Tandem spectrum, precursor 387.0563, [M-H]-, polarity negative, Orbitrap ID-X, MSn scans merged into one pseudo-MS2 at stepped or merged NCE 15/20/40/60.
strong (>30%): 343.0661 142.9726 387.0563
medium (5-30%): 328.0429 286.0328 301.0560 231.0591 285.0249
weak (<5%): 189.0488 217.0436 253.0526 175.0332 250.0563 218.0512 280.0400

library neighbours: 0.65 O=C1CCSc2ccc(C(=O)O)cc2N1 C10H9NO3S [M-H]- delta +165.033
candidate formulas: C9H14F6N4O4S (-1.1 ppm), C19H17ClN2O3S (-3.3 ppm), C11H17N8O2PS2 (-4.6 ppm); 108 CHNOPSFCl formulas within 5 ppm
formula: C19H17ClN2O3S
fragments: 343.0661 C18H16ClN2OS-, 328.0429 C17H13ClN2OS-, 301.0560 C16H14ClN2S-, 285.0249 C15H10ClN2S-, 231.0591 C12H11N2OS-, 217.0436 C11H9N2OS-, 189.0488 C10H9N2S-, 142.9726 C6H4ClS-
class: Indoles and derivatives / Indolyl carboxylic acids and derivatives
groups: carboxylic acid, amide, benzene ring, indole, aryl chloride
smiles: CC(=O)Nc1cccc2c1c(Sc1ccc(Cl)cc1)c(C)n2CC(=O)O
